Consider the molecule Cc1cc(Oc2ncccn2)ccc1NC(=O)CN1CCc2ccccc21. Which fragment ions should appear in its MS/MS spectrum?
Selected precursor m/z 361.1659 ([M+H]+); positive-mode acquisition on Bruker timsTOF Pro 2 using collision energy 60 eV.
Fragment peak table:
LARGE, 30-100%	132.082 117.058
MEDIUM, 5-30%	115.055 105.071 130.066 131.073
SMALL, 0-5%	103.056 79.056
CCS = 194.3
